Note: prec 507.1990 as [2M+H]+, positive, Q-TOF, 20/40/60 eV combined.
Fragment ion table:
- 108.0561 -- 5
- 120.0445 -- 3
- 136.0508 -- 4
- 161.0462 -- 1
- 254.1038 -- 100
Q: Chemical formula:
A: C13H11N5O
Q: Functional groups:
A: amide; pyridine
Q: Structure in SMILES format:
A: Cc1cncc(C(=O)Nc2ccc3nncn3c2)c1
